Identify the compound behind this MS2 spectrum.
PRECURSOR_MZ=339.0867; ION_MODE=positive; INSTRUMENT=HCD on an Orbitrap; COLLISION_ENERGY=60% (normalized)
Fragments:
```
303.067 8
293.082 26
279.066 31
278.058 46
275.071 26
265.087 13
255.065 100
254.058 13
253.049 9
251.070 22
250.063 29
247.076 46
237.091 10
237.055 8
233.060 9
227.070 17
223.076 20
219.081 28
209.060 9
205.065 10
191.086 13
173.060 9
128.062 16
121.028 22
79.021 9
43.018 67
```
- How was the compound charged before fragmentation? [M+H]+
- Best-fit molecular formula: C19H14O6
- Inferred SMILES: CC1(O)CC(=O)c2c(cc(O)c3c2C(=O)c2cccc(O)c2C3=O)C1
- What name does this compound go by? Rabelomycin
- Known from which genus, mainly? Streptomyces
